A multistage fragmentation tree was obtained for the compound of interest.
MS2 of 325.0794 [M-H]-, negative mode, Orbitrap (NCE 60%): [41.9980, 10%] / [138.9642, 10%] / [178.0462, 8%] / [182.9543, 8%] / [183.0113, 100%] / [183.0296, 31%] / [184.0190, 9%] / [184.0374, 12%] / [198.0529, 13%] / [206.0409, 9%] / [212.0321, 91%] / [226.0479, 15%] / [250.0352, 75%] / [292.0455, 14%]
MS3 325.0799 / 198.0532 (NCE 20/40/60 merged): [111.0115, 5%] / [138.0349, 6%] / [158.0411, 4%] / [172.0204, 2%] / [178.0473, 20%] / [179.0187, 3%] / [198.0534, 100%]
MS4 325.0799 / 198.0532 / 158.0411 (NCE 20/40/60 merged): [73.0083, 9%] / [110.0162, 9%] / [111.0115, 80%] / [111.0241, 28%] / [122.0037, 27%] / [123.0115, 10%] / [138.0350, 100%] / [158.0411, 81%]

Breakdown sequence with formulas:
C15H12F3N2O3-, minus C5H5NO3 gives C10H7F3N-, minus F2H2 gives C10H5FN-
FORMULA	C15H13F3N2O3
SMILES	c12cc(C(F)(F)F)ccc1cc(C(=O)N1CC(C)(O)C1)c(=O)[nH]2
